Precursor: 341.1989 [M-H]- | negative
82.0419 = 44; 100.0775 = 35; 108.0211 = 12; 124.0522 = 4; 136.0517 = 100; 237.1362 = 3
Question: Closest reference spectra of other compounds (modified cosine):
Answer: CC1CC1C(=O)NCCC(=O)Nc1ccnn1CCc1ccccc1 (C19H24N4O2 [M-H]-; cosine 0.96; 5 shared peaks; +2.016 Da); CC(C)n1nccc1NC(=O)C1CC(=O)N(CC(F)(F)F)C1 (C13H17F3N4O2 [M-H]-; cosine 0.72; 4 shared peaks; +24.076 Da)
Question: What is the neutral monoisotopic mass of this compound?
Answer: 342.2056
Question: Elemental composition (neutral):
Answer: C19H26N4O2
Question: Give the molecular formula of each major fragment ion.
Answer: 136.0517 C6H6N3O-; 124.0522 C5H6N3O-; 108.0211 C4H2N3O-; 100.0775 C5H10NO-; 82.0419 C3H4N3-
Question: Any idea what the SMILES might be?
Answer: CC(C)(C)C(=O)NCCC(=O)Nc1ccnn1CCc1ccccc1
Question: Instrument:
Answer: Bruker timsTOF Pro 2
Question: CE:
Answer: 40 eV
Question: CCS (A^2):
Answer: 191.8
